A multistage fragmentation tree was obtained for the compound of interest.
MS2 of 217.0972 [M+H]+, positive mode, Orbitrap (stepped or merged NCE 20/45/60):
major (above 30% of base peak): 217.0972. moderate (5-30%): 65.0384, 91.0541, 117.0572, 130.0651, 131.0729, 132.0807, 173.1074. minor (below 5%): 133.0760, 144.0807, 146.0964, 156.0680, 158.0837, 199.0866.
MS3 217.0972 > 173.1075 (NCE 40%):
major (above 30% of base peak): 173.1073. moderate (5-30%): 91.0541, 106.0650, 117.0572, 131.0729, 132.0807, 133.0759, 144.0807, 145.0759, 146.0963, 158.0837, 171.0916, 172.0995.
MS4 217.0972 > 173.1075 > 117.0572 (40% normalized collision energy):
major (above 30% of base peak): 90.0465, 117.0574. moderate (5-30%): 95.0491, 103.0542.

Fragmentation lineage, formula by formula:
C12H13N2O2+ -(CO2)-> C11H13N2+
Give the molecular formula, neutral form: C12H12N2O2
Identify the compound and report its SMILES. Cc1ccccc1-n1ncc(C(=O)O)c1C
